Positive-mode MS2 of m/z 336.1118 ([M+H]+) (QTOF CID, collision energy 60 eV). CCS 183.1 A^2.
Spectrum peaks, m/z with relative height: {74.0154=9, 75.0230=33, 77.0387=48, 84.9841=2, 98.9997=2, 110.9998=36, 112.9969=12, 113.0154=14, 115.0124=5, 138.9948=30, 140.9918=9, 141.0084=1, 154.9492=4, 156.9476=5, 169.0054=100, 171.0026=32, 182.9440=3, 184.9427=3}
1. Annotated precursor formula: C16H19ClN3O3+
2. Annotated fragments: 169.0054 C8H6ClO2+; 110.9998 C6H4Cl+; 77.0387 C6H5+
3. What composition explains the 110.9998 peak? C6H4Cl+
4. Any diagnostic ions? 77.0387 = phenyl
5. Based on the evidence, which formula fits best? C16H18ClN3O3
6. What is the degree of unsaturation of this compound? 9
7. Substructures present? tertiary amine; benzene ring; piperidine; aryl chloride
8. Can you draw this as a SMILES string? Cc1noc(C2CCCN(Cc3cc(Cl)c4c(c3)OCO4)C2)n1
